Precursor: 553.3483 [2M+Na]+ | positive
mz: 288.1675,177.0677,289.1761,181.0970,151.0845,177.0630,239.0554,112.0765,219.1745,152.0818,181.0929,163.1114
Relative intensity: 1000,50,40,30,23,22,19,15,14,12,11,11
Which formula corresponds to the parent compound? C14H23N3O2. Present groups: amide, urea. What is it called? rac-(1R,3S)-3-[({bicyclo[3.2.0]heptan-6-yl}carbamoyl)amino]cyclopentane-1-carboxamide. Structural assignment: NC(=O)C1CCC(NC(=O)NC2CC3CCCC32)C1. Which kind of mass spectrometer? Bruker timsTOF Pro 2. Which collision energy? 60 eV. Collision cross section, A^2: 238.8.
